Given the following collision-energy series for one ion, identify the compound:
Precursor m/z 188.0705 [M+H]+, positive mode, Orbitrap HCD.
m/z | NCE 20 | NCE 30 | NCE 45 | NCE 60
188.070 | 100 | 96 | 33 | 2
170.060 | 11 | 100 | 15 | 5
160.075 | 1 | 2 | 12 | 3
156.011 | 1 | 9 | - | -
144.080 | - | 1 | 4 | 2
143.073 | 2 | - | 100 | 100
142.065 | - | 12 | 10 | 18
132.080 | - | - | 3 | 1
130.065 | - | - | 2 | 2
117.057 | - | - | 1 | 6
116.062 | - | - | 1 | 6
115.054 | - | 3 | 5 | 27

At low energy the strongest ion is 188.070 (C11H10NO2+), but at high energy 143.073 (C10H9N+) outgrows it.
{"fragments": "170.060 C11H8NO+, 160.075 C10H10NO+, 143.073 C10H9N+, 142.065 C10H8N+", "formula": "C11H9NO2", "smiles": "O=C(O)Cc1cnc2ccccc2c1", "name": "2-(QUINOLIN-3-YL)ACETIC ACID"}
